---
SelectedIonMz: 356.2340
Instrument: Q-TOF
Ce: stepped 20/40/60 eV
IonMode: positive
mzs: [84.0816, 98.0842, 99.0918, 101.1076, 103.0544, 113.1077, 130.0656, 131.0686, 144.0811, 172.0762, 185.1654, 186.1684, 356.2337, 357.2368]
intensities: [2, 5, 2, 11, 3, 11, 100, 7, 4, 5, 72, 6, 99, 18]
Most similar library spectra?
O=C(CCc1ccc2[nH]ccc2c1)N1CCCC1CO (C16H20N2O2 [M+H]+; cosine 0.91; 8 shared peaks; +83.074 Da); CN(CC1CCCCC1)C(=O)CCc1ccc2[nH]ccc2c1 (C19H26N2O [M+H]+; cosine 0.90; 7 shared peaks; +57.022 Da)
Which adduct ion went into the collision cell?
[M+H]+
MolecularFormula:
C21H29N3O2
Name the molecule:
3-(1H-indol-5-yl)-1-[(2R)-2-methyl-4-(oxan-4-yl)piperazin-1-yl]propan-1-one
Write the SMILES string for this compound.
CC1CN(C2CCOCC2)CCN1C(=O)CCc1ccc2[nH]ccc2c1
